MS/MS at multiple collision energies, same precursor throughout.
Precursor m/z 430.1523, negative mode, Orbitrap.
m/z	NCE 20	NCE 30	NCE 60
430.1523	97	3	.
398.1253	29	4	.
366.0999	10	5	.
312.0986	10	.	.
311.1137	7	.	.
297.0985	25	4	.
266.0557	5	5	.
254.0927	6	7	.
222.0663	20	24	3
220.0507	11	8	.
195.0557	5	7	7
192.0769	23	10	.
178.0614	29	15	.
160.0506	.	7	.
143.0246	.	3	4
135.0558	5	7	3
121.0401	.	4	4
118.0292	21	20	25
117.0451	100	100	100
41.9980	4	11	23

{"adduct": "[M-H]-", "fragments": "398.1253 C22H16N5O3-; 297.0985 C15H13N4O3-; 222.0663 C13H8N3O-; 220.0507 C13H6N3O-; 178.0614 C8H8N3O2-; 118.0292 C7H4NO-; 117.0451 C7H5N2-; 41.9980 CNO-", "formula": "C23H21N5O4", "smiles": "COc1ccccc1C=NNC(=O)c1cccc(C(=O)NN=Cc2ccccc2OC)n1"}
